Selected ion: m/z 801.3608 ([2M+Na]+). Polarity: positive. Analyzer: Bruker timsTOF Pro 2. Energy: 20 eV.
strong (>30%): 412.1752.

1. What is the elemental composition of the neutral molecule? C22H23N5O2
2. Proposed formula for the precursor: C44H46N10NaO4+
3. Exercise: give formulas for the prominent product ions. 412.1752 C22H23N5NaO2+
